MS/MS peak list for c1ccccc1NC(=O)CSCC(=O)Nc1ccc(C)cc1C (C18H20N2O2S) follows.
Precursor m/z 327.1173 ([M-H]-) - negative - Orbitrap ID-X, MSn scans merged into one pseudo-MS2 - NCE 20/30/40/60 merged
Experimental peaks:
M/Z	RA
41.003	4
41.998	5
92.051	34
120.082	7
130.066	5
131.038	14
136.023	8
146.061	17
156.082	11
158.061	100
159.069	4
164.017	7
174.092	7
192.049	12
293.129	4
